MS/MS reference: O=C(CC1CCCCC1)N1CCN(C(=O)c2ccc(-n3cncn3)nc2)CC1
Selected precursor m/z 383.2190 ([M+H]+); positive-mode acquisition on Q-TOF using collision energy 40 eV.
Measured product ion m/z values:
{146.0356, 100},{383.2205, 82},{232.1202, 75},{259.1312, 25},{87.0919, 24},{97.1014, 24},{173.0464, 23},{211.1817, 8},{148.0508, 3},{125.0965, 3},{189.0775, 2},{91.0295, 2}
CCS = 212.4
